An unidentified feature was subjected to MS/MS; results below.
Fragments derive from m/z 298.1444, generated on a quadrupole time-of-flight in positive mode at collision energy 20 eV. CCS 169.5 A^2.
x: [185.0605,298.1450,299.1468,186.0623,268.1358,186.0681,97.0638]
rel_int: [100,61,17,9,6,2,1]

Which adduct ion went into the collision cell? [M+H-NH3]+. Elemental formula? C18H22N2O3. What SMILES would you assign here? COc1ccc(C(=O)NCC2(N)CCOCC2)c2ccccc12.
